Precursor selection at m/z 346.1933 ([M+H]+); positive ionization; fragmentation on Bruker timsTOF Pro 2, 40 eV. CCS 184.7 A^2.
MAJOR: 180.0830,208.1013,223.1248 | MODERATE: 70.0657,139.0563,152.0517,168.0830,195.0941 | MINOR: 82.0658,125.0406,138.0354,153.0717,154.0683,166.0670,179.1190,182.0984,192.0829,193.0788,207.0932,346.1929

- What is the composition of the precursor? C19H25FN3O2+
- Which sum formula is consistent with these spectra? C19H24FN3O2
- RDBE: 9
- functional_groups: methoxy; tertiary amine; aniline nitrogen; benzene ring; piperazine; aryl fluoride
- What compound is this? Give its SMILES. COc1cc(F)ccc1N1CCN(Cc2noc3c2CCCC3)CC1
- Name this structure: 3-{[4-(4-fluoro-2-methoxyphenyl)piperazin-1-yl]methyl}-4,5,6,7-tetrahydro-1,2-benzoxazole
